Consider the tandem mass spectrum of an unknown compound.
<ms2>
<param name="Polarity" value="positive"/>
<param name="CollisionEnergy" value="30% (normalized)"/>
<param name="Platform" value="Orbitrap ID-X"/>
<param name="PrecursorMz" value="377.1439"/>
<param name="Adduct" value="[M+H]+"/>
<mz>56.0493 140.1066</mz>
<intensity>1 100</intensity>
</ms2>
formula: C18H21FN4O2S
smiles: O=C(NCc1ccc(F)cc1)c1nnc(CN2CCOC3(CCC3)C2)s1
